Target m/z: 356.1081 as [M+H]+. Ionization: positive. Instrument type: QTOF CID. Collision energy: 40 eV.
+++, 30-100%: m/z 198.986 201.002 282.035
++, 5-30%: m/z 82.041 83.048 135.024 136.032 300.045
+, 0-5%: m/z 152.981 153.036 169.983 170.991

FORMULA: C15H18FN3O4S
FRAGMENTS: 282.035 C11H9FN3O3S+; 201.002 C8H6FO3S+; 198.986 C8H4FO3S+
GROUPS: carboxylic acid, sulfonamide, benzene ring, pyrazole, aryl fluoride
SMILES: Cc1c(F)cc(C(=O)O)cc1S(=O)(=O)Nc1cnn(C(C)(C)C)c1
